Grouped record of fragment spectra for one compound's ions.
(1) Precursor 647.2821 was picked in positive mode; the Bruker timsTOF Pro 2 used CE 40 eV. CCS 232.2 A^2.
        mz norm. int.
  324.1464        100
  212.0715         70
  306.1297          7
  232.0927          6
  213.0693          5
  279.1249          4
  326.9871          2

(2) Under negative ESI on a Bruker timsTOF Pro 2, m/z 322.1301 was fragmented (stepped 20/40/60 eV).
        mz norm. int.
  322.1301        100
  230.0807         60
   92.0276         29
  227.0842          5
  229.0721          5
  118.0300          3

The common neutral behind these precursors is 323.1374 from 647.2821 as [2M+H]+; 323.1374 from 322.1301 as [M-H]-.
formula: C17H17N5O2
fragments: from the [2M+H]+ precursor, 324.1464 C17H18N5O2+, 212.0715 C13H10NO2+
name: N-(1,5-dimethyl-1H-1,2,4-triazol-3-yl)-3-[(pyridin-3-yl)methoxy]benzamide
smiles: c1ccc(COc2cccc(C(=O)Nc3nc(C)n(C)n3)c2)cn1
